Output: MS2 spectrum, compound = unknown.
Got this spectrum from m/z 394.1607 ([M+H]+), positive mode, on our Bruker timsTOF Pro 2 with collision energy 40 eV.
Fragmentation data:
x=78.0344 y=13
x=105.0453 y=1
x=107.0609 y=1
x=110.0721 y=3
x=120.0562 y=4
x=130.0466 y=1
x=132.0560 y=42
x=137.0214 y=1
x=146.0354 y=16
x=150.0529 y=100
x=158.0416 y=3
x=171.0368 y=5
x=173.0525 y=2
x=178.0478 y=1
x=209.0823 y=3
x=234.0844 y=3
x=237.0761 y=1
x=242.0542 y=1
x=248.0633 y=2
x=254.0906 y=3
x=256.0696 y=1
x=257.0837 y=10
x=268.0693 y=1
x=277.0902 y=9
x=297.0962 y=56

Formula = C17H18F3N7O
Smiles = CCn1ncnc1CN1CCC(c2nc(-c3ccccn3)no2)(C(F)(F)F)C1
